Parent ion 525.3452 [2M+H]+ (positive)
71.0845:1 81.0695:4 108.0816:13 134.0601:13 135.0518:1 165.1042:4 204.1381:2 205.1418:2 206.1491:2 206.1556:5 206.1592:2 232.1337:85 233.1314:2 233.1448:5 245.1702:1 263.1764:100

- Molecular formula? C15H22N2O2
- Assign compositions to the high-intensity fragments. 263.1764 C15H23N2O2+; 233.1448 C14H19NO2+; 232.1337 C14H18NO2+; 134.0601 C8H8NO+; 108.0816 C7H10N+
- Annotated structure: CNC(=O)c1cccc(NC(=O)CCC(C)C)c1C
- Library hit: N,2-dimethyl-3-(4-methylpentanamido)benzamide
- Instrument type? Bruker timsTOF Pro 2
- Energy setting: stepped 20/40/60 eV
- CCS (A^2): 232.0
